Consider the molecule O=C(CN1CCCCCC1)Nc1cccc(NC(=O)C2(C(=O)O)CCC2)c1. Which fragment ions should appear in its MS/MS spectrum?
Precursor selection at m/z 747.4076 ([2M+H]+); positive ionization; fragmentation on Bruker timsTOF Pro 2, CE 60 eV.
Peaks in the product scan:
Large (> 30 %): [112.113 [C7H14N+], 330.219 [C19H28N3O2+]]
Medium (5–30 %): [270.159 [C16H20N3O+]]
CCS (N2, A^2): 275.4
